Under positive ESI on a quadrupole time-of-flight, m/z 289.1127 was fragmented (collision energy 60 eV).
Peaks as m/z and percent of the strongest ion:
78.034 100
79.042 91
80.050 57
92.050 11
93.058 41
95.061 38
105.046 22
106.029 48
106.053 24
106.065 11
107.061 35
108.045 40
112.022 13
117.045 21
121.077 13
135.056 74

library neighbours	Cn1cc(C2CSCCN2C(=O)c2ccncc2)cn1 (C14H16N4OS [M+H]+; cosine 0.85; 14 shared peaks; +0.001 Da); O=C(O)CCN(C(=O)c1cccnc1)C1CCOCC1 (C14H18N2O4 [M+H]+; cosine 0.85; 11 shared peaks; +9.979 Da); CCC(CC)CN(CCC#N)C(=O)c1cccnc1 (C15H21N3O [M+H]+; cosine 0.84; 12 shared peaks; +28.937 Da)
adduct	[M+H]+
candidate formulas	C14H16N4OS (+3.3 ppm), C10H21FO6S (+3.9 ppm), C11H20N4OS2 (-8.4 ppm); 35 CHNOPSFCl formulas within 10 ppm
formula	C14H16N4OS
smiles	Cn1cc(C2CSCCN2C(=O)c2cccnc2)cn1
